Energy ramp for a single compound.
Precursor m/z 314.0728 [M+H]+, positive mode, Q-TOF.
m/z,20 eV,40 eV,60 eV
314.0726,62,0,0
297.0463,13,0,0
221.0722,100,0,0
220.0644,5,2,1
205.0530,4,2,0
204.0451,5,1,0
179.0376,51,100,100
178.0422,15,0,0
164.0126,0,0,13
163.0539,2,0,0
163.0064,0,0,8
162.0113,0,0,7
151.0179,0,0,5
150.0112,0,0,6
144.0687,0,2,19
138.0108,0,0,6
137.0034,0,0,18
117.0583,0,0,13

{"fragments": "297.0463 C13H14ClN2O2S+; 179.0376 C9H8ClN2+; 178.0422 C10H9ClN+; 144.0687 C9H8N2+; 117.0583 C8H7N+", "formula": "C13H16ClN3O2S", "smiles": "c1cc(Cl)cc(C#N)c1N1CCN(S(=O)(=O)CC)CC1", "name": "5-chloro-2-[4-(ethanesulfonyl)piperazin-1-yl]benzonitrile"}
